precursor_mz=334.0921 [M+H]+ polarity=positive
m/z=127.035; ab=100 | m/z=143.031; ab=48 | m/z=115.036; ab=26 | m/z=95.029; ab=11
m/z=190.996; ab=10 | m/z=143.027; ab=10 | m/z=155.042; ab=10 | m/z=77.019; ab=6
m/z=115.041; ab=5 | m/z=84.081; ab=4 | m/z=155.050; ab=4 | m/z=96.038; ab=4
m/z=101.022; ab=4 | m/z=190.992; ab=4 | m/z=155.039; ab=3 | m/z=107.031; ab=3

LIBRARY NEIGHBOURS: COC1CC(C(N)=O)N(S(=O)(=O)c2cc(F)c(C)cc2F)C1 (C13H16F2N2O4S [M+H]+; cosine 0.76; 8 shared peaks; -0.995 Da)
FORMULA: C14H17F2NO4S
DIAGNOSTIC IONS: 84.081 = tetrahydropyridinium (piperidine type)
SMILES: C1CCN(S(=O)(=O)c2cc(C)c(F)cc2F)C(CC(=O)O)C1
INSTRUMENT: Bruker timsTOF Pro 2
COLLISION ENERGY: 60 eV
CCS: 164.4
